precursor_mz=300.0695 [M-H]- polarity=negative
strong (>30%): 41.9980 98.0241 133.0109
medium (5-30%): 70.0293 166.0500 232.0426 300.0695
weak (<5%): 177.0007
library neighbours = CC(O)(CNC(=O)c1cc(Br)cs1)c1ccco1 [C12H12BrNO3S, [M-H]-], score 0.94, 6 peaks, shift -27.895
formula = C16H15NO3S
fragments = 133.0109 C8H5S-; 98.0241 C4H4NO2-; 41.9980 CNO-
smiles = CC(O)(CNC(=O)c1cc2ccccc2s1)c1ccco1
instrument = Orbitrap ID-X
collision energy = NCE 30%
